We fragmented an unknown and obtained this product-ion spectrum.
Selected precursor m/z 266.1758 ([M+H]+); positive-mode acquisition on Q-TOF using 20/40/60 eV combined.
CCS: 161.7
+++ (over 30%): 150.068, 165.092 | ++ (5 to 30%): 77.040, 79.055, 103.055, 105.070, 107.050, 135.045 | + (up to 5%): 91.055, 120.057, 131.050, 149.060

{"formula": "C15H23NO3", "smiles": "COc1cccc(C(C)NCC2(CO)CC2)c1OC"}
